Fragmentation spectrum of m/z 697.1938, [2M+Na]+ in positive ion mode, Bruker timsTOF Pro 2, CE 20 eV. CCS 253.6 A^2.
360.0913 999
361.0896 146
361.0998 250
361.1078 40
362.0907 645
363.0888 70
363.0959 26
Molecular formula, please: C16H20ClN3OS.
